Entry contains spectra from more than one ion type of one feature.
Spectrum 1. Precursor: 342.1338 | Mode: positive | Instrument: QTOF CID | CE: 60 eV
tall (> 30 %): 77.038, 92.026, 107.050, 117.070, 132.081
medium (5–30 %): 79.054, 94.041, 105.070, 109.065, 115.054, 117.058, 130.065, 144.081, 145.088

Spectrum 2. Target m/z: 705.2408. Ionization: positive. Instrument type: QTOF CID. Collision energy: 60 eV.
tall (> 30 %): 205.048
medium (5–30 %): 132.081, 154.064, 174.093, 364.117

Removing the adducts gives 341.1265 from 342.1338 as [M+H]+, 341.1258 from 705.2408 as [2M+Na]+.
- Composition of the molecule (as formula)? C19H19NO5
- Fragment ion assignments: from the [2M+Na]+ precursor, 364.117 C19H19NNaO5+, 154.064 C9H9NNa+, 132.081 C9H10N+
- Structure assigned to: 2-[2-(3-methoxyphenoxy)acetyl]-1,2,3,4-tetrahydroisoquinoline-1-carboxylic acid
- Putative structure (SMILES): COc1cccc(OCC(=O)N2CCc3ccccc3C2C(=O)O)c1
